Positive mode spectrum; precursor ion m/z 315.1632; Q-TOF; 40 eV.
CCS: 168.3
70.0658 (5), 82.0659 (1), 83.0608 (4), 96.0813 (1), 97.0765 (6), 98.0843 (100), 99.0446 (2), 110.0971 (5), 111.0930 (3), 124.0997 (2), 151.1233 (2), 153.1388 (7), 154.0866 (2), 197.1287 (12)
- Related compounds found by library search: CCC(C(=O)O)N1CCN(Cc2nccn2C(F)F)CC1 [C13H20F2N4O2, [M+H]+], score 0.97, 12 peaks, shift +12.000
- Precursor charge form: [M+H]+
- Anyone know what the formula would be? C14H20F2N4O2
- Interpreted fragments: 197.1287 C10H17N2O2+; 153.1388 C9H17N2+; 110.0971 C7H12N+; 98.0843 C5H10N2+; 97.0765 C5H9N2+
- Functional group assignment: carboxylic acid, tertiary amine, piperazine, imidazole
- What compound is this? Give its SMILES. C1CN(C(C(=O)O)C2CC2)CCN1Cc1nccn1C(F)F
